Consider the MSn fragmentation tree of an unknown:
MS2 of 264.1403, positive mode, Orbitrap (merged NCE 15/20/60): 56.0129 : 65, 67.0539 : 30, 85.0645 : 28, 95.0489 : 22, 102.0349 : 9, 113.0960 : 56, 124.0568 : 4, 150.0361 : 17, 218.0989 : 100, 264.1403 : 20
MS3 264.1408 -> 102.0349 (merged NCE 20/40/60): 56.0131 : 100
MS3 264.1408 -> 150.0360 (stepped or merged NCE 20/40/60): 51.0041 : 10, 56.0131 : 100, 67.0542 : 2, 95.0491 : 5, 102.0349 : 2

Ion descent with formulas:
C12H20F2NO3+ -(C8H15FO2)-> C4H5FNO+
C12H20F2NO3+ -(C7H14O)-> C5H6F2NO2+
{"adduct": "[M+H]+", "formula": "C12H19F2NO3", "smiles": "CCOC1(C(=O)N2CC(OC(F)F)C2)CCCC1"}
